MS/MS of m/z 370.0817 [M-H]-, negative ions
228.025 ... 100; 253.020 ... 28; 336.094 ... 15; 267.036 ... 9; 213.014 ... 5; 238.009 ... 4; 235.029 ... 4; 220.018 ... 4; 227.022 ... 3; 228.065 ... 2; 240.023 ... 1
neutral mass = 371.0891
formula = C14H15F6N3S
fragments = 228.025 C8H4F6N-, 213.014 C8H3F6-
smiles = FC(F)(F)c1cc(NC(=S)NCC2CCCN2)cc(C(F)(F)F)c1
instrument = Orbitrap ID-X
collision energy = NCE 60%
